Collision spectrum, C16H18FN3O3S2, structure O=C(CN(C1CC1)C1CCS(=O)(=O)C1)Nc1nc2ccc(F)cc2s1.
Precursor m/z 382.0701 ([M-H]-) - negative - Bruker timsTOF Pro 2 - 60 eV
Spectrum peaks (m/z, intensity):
(147.0017,8) "C7H3N2S-", (151.9971,4) "C7H3FNS-", (166.0011,38), (167.0087,100) "C7H4FN2S-", (236.0307,2) "C10H7FN3OS-"
CCS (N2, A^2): 189.2
